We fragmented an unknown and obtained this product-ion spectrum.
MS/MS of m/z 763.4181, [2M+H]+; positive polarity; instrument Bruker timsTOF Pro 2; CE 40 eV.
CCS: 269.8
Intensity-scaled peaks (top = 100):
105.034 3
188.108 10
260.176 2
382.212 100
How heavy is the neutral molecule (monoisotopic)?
381.2052
Calculated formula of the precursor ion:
C44H55N6O6+
Label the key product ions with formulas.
382.212 C22H28N3O3+; 188.108 C12H14NO+
Assignment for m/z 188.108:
C12H14NO+
Any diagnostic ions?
105.034 = benzoyl
What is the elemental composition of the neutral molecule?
C22H27N3O3
Total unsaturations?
11
Which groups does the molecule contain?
amide; benzene ring; pyridine; piperidine
Structure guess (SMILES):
CC(C)c1cc(C(=O)N(C)C2CCN(C(=O)c3ccccc3)CC2)cc(O)n1
